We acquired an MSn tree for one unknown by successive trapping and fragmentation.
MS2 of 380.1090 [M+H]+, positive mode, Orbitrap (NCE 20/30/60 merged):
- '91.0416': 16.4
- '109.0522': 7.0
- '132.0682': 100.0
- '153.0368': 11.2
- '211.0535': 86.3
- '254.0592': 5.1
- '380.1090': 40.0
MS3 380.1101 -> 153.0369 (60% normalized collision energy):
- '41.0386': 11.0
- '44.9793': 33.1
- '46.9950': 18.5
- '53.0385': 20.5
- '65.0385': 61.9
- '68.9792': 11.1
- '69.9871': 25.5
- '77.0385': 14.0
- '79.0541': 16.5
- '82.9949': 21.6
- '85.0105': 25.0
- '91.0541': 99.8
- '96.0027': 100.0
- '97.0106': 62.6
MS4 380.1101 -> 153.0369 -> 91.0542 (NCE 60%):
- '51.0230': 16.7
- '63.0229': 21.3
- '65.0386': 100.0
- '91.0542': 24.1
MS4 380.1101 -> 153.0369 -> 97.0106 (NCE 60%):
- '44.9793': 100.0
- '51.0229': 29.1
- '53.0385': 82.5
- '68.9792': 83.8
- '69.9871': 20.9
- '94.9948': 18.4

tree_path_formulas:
C17H22N3O3S2+ -(C9H13N3O2S)-> C8H9OS+ -(CH2OS)-> C7H7+
C17H22N3O3S2+ -(C9H13N3O2S)-> C8H9OS+ -(C3H4O)-> C5H5S+
Formula	C17H21N3O3S2
Smiles	CCCc1cc(C(=O)NN=C(C)c2ccc(NS(C)(=O)=O)cc2)cs1
